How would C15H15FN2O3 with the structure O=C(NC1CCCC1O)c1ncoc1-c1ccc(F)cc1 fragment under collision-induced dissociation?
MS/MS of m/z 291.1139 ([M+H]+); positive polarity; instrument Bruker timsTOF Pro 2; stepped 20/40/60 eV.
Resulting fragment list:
190.030 -> I=999, 134.040 -> I=771, 123.024 -> I=479, 273.104 -> I=397, 162.035 -> I=265,
95.029 -> I=190, 107.029 -> I=182, 207.057 -> I=123, 291.114 -> I=117, 189.046 -> I=33,
84.081 -> I=28, 67.054 -> I=27
